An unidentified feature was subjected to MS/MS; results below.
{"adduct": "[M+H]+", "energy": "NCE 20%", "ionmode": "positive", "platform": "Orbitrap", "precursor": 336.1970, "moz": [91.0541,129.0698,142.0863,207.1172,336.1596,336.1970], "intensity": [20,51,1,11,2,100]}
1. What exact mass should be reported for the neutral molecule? 335.1885
2. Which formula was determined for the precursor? C22H26NO2+
3. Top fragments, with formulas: 207.1172 C16H15+, 129.0698 C10H9+, 91.0541 C7H7+
4. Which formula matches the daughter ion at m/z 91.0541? C7H7+
5. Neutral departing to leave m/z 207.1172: C6H11NO2
6. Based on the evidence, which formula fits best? C22H25NO2
7. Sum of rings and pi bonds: 11
8. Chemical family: Diphenylmethanes
9. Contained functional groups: carboxylic acid; tertiary amine; benzene ring; piperidine
10. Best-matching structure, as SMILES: C1CC(C(=O)O)CN(CCC=C(c2ccccc2)c2ccccc2)C1
